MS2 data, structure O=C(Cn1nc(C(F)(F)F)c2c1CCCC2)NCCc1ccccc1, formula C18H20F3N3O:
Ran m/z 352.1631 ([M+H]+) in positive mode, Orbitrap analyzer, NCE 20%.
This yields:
105.0693 -> I=30 (C8H9+)
334.1526 -> I=3 (C18H19F3N3+)
352.1627 -> I=100 (C18H21F3N3O+)
